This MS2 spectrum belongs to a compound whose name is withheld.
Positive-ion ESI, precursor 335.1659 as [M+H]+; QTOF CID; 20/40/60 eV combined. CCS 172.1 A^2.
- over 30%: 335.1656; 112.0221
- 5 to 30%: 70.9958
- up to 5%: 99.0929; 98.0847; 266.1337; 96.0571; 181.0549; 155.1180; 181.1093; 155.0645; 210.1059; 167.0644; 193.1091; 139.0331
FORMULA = C15H22N6OS
GROUPS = amide; tertiary amine; thiazole
SMILES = Cc1nc(CN2CCCN(C(=O)C(C)n3cncn3)CC2)cs1
